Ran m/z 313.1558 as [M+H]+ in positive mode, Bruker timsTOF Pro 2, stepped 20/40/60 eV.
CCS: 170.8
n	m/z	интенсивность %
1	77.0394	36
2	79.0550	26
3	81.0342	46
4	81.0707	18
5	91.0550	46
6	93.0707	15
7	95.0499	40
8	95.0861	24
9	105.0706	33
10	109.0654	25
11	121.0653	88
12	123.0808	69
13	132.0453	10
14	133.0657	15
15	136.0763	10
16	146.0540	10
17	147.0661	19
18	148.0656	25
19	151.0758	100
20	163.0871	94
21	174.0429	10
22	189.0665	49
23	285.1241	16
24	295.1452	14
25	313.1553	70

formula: C18H20N2O3
fragments: 189.0665 C10H9N2O2+; 163.0871 C9H11N2O+; 123.0808 C8H11O+; 121.0653 C8H9O+; 91.0550 C7H7+
smiles: COc1cccc(Cc2noc(C34CC3COC43CCC3)n2)c1
